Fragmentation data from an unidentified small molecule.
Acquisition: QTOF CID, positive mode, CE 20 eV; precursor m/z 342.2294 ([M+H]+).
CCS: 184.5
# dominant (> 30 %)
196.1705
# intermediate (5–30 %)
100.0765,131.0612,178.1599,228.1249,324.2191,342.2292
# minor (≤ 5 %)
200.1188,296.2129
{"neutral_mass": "341.2216", "precursor_ion": "C19H28N5O+", "fragments": "324.2191 C19H26N5+; 228.1249 C12H14N5+; 196.1705 C12H22NO+; 178.1599 C12H20N+", "neutral_losses": "H2O (water) to 324.2191", "formula": "C19H27N5O", "rdbe": "9", "groups": "alcohol; tertiary amine; benzene ring; pyrrolidine", "smiles": "CC1(O)CCCCC1C1CCCN1Cc1nnnn1-c1ccccc1"}
